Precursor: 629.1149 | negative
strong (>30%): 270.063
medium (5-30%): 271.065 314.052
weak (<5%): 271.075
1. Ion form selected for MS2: [2M-H]-
2. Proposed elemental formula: C13H17NO4S2
3. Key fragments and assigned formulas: 314.052 C13H16NO4S2-, 270.063 C12H16NO2S2-
4. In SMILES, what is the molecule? Cc1cc(S(=O)(=O)N2CC3CCCC3C2)sc1C(=O)O
5. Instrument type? Bruker timsTOF Pro 2
6. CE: stepped 20/40/60 eV
7. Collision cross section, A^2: 232.9
